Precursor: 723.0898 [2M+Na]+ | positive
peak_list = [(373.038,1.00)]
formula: C16H15ClN2O3S
instrument: Bruker timsTOF Pro 2
collision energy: 40 eV
ccs: 236.3
